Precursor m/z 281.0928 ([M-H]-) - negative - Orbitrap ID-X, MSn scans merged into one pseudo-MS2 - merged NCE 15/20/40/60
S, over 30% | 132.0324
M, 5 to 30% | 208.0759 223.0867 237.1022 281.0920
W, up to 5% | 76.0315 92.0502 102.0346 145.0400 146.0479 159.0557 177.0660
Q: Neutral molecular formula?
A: C16H14N2O3
Q: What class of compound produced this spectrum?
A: Benzopyrazoles / Indazoles
Q: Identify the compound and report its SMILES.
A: O=C(O)COc1nn(Cc2ccccc2)c2ccccc12
Q: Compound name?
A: bendazac
